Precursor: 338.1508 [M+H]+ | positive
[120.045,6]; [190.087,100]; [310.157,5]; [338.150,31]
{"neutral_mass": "337.1426", "candidate_formulas": "C19H19N3O3 (+2.6 ppm), C15H23F3NO2P (+5.0 ppm), C13H20N7O2P (+5.7 ppm); 49 CHNOPSFCl formulas within 10 ppm", "formula": "C19H19N3O3", "precursor_ion": "C19H20N3O3+", "fragments": "310.157 C18H20N3O2+; 190.087 C11H12NO2+; 120.045 C7H6NO+", "name": "N-[4-(3-oxo-1,2,3,4-tetrahydroquinoxaline-1-carbonyl)phenyl]butanamide", "smiles": "CCCC(=O)Nc1ccc(C(=O)N2CC(=O)Nc3ccccc32)cc1", "instrument": "Bruker timsTOF Pro 2", "collision_energy": "20 eV", "ccs": "187.5"}
